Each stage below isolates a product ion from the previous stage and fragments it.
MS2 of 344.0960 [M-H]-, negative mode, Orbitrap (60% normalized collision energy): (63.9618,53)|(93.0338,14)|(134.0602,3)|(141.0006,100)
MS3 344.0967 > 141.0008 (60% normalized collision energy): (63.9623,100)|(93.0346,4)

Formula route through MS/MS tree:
C18H18NO4S- -(C12H13NO2)-> C6H5O2S-
What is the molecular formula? C18H19NO4S. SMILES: CC(=O)c1cccc(NC(=O)CCCS(=O)(=O)c2ccccc2)c1.
